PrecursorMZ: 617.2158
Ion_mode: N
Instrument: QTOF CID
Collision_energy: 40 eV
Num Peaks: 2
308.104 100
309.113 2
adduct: [2M-H]-
formula: C17H15N3O3
